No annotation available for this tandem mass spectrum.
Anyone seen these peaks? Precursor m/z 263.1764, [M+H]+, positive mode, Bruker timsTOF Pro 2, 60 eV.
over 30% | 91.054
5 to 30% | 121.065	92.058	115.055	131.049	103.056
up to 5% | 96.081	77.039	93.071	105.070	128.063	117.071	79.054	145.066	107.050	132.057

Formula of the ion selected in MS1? C15H23N2O2+
What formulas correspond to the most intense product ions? 131.049 C9H7O+; 121.065 C8H9O+; 115.055 C9H7+; 103.056 C8H7+; 91.054 C7H7+
State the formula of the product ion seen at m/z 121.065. C8H9O+
What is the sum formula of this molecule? C15H22N2O2
Functional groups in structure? amide, methoxy, tertiary amine, benzene ring, piperidine
Proposed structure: COc1ccccc1CC1CCCN(CC(N)=O)C1
Assigned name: 2-{3-[(2-methoxyphenyl)methyl]piperidin-1-yl}acetamide
